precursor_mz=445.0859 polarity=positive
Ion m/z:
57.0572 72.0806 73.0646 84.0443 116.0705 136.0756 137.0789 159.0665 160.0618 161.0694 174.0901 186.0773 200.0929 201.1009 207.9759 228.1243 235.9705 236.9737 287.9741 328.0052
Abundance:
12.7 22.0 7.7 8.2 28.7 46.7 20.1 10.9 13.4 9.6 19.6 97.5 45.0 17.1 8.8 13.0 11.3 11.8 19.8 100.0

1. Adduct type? [M+H]+
2. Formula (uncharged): C15H21IN6O2
3. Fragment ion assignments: 84.0443 C4H6NO+, 72.0806 C4H10N+, 57.0572 C3H7N+
4. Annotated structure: COC(=O)NC(C)CNc1nccc(-c2cn(C(C)C)nc2I)n1
5. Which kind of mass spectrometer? Orbitrap ID-X
6. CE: 60% (normalized)
